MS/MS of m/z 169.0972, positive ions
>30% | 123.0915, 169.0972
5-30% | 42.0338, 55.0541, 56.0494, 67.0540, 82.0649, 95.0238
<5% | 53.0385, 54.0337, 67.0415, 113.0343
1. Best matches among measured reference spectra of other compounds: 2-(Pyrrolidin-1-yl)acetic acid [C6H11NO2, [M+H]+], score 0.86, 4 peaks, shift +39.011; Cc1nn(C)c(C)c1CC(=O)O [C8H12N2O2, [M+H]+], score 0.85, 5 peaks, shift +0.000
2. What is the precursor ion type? [M+H]+
3. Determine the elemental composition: C8H12N2O2
4. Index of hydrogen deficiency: 4
5. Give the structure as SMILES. Cc1nn(CC(=O)O)c(C)c1C
6. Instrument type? Orbitrap ID-X, MSn scans merged into one pseudo-MS2
7. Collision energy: merged NCE 20/30/40/60
